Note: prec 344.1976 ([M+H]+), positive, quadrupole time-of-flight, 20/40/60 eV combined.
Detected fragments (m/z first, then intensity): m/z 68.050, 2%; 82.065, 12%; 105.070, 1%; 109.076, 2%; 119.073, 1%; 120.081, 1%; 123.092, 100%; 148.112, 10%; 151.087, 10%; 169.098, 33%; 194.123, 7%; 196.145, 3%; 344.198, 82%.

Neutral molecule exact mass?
343.1896
Which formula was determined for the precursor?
C19H26N3O3+
Propose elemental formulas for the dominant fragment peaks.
196.145 C10H18N3O+, 151.087 C8H11N2O+, 148.112 C10H14N+, 123.092 C7H11N2+, 82.065 C5H8N+
Q: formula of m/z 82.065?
C5H8N+
Loss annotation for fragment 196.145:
C9H8O2
Which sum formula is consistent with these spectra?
C19H25N3O3
double_bond_equivalents:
9
Which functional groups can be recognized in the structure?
carboxylic acid, amide, benzene ring, pyrazole
Q: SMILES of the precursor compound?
CCN(C(=O)Cc1c(C)nn(C)c1C)C(Cc1ccccc1)C(=O)O
